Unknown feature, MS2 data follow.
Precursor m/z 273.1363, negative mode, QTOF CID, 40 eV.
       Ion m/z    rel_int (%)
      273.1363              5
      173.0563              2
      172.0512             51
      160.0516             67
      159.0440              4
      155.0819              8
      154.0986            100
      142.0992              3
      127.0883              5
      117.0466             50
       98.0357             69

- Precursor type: [M-H]-
- Neutral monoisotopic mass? 274.1430
- What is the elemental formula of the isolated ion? C14H17N4O2-
- List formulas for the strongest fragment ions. 172.0512 C9H6N3O-, 160.0516 C8H6N3O-, 127.0883 C6H11N2O-, 117.0466 C7H5N2-, 98.0357 C3H4N3O-
- Give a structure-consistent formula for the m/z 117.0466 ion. C7H5N2-
- Single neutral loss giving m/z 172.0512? C5H11NO
- Suggest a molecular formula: C14H18N4O2
- Index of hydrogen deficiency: 8
- Which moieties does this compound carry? amide; aniline nitrogen; benzene ring
- Canonical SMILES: CC(C)(C)NC(=O)CNc1nc(-c2ccccc2)no1
